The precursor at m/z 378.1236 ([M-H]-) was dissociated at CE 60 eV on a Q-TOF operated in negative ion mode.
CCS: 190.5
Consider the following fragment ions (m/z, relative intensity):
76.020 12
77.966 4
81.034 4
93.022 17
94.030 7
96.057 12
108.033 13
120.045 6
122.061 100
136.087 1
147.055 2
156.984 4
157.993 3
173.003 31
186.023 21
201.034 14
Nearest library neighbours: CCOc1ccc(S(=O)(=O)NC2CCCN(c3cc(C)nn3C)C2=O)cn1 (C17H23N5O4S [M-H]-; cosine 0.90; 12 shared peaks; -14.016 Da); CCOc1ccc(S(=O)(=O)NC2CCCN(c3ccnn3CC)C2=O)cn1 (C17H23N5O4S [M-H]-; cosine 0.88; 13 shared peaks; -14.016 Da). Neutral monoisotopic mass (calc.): 379.1314. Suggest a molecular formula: C16H21N5O4S. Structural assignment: CCOc1ccc(S(=O)(=O)NC2CCCN(c3ccnn3C)C2=O)cn1.
